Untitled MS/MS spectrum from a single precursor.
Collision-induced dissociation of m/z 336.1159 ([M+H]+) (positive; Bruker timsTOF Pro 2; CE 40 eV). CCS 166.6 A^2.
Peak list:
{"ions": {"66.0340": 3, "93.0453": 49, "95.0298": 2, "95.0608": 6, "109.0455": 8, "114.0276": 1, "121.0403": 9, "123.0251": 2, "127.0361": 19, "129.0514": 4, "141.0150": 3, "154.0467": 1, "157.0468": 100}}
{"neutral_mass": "335.1081", "precursor_ion": "C16H16F2N3O3+", "fragments": "157.0468 C8H7F2O+; 129.0514 C7H7F2+; 127.0361 C7H5F2+; 95.0608 C5H7N2+", "formula": "C16H15F2N3O3", "rdbe": "10", "groups": "ester; amide; methoxy; benzene ring; aryl fluoride", "smiles": "COC(=O)C(c1cc(F)ccc1F)N(C)C(=O)c1cnc(C)cn1"}
